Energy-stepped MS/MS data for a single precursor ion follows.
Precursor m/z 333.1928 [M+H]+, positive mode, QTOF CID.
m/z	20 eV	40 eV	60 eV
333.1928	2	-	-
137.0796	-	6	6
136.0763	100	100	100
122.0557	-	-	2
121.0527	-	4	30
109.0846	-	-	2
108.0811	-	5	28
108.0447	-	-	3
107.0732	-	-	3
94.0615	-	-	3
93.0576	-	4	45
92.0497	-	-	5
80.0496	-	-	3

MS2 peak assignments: 136.0763 C8H10NO+, 108.0811 C7H10N+, 93.0576 C6H7N+. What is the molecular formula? C17H24N4O3. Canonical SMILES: CCc1c(C(=O)NCC2CC(c3nc(C)no3)CC2O)ccn1C.
